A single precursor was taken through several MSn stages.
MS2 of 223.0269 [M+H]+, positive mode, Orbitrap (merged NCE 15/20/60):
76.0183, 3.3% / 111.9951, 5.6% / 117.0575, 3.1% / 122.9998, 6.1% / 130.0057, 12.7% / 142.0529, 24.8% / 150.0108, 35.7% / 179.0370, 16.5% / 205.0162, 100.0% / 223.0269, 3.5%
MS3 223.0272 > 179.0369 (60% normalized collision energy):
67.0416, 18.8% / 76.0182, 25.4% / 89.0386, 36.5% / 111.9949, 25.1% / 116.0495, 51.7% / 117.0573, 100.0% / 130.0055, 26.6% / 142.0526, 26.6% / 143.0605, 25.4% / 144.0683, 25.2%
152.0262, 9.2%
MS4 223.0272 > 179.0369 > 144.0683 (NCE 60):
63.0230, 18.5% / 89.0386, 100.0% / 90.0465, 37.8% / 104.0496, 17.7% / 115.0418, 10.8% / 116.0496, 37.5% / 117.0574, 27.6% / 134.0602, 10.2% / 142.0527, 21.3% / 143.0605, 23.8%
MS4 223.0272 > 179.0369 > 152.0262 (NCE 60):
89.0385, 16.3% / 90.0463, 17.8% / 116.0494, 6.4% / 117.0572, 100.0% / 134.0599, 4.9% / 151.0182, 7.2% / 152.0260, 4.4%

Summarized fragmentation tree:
C10H8ClN2O2+ -(CO2)-> C9H8ClN2+ -(Cl)-> C9H8N2+
C10H8ClN2O2+ -(CO2)-> C9H8ClN2+ -(CHN)-> C8H7ClN+
Formula: C10H7ClN2O2
Smiles: O=C(O)c1cccn1-c1ncccc1Cl
Name: 1-(3-chloropyridin-2-yl)-1H-pyrrole-2-carboxylic acid
